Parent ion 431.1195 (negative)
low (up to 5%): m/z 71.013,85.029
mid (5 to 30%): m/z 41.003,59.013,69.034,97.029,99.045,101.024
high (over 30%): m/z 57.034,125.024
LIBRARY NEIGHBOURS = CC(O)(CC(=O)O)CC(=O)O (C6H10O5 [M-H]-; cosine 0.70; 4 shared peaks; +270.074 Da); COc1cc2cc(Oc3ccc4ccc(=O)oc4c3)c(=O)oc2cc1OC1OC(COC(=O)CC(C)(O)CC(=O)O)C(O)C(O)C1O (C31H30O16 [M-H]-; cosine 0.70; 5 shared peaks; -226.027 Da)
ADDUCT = [M-H]-
NEUTRAL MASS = 432.1268
FORMULA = C18H24O12
CLASS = Lipids and lipid-like molecules > Saccharolipids
NAME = Licoagroside B
SMILES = Cc1occc(=O)c1OC1OC(COC(=O)CC(C)(O)CC(=O)O)C(O)C(O)C1O
MAIN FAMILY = Fabaceae
INSTRUMENT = Orbitrap ID-X
COLLISION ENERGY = 60% (normalized)
